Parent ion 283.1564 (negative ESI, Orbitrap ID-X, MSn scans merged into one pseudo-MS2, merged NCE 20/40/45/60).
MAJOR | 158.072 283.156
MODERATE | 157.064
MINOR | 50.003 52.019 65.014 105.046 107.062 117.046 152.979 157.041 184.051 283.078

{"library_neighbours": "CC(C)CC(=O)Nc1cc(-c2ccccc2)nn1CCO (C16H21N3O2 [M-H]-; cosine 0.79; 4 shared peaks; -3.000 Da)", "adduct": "[M-H]-", "formula": "C16H20N4O", "fragments": "158.072 C9H8N3-; 157.064 C9H7N3-; 65.014 C3HN2-; 50.003 C3N-", "smiles": "O=C(CCC1CCNC1)Nc1ccc(-n2cccn2)cc1"}
